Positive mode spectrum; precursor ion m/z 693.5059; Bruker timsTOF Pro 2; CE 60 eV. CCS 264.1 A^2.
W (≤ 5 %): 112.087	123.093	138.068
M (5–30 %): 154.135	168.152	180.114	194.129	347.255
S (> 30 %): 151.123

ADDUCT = [2M+H]+
NEUTRAL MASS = 346.2481
FORMULA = C18H30N6O
FRAGMENTS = 347.255 C18H31N6O+; 180.114 C9H14N3O+; 151.123 C9H15N2+
RDBE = 7
SMILES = Cc1nn(C)c(C)c1CC(C)NC(=O)Nc1c(C)nn(C(C)C)c1C
NAME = 3-[3,5-dimethyl-1-(propan-2-yl)-1H-pyrazol-4-yl]-1-[1-(1,3,5-trimethyl-1H-pyrazol-4-yl)propan-2-yl]urea
